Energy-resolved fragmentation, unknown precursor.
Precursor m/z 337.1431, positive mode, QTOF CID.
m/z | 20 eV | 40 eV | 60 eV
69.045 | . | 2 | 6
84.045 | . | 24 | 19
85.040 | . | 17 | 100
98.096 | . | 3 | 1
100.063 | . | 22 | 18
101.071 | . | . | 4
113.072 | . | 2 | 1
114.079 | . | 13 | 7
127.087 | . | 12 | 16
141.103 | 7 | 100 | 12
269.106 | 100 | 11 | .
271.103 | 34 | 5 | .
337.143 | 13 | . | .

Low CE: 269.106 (C13H18ClN2O2+) most intense. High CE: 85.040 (C3H5N2O+) most intense.
Precursor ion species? [M+H]+
What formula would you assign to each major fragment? 269.106 C13H18ClN2O2+; 141.103 C7H13N2O+; 127.087 C6H11N2O+; 114.079 C5H10N2O+; 100.063 C4H8N2O+; 85.040 C3H5N2O+; 84.045 C4H6NO+
MolecularFormula: C16H21ClN4O2
Translate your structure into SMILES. CC(Cn1ccnc1)NC(=O)NCC(C)Oc1ccccc1Cl
Name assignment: 1-[2-(2-chlorophenoxy)propyl]-3-[1-(1H-imidazol-1-yl)propan-2-yl]urea
